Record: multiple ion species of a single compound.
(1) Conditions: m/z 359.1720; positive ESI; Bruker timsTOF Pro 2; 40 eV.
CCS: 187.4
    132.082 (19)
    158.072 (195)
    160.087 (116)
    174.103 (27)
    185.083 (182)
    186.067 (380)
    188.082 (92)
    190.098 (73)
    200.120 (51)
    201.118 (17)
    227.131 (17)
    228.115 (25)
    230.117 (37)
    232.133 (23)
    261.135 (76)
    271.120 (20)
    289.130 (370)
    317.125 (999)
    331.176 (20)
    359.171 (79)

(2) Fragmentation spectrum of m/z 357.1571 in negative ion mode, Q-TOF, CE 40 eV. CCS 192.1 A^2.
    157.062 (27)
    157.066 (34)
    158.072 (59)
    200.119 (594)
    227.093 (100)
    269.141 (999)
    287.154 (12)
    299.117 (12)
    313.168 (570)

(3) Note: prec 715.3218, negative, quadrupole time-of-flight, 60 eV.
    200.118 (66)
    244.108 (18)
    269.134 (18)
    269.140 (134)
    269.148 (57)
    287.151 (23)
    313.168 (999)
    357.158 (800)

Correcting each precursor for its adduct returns 358.1647 from 359.1720 as [M+H]+, 358.1644 from 357.1571 as [M-H]-, 358.1645 from 715.3218 as [2M-H]-.
Write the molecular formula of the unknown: C18H22N4O4. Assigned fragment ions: from the [M+H]+ precursor, 317.125 C15H17N4O4+; 289.130 C14H17N4O3+; 186.067 C10H8N3O+; 185.083 C10H9N4+; 158.072 C9H8N3+. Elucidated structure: CC(C)n1ncc2c(C(=O)N3CCOC(C(=O)O)C3)cc(C3CC3)nc21.
